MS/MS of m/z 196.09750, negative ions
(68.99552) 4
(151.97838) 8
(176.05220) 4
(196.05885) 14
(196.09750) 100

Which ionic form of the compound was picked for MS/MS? [M-H]-. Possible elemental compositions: C8H17F2NS (-1.0 ppm), C10H15NO3 (-2.1 ppm), C5H16ClN5O (+2.2 ppm). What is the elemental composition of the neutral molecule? C10H15NO3. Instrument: Orbitrap ID-X. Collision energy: 20% (normalized).
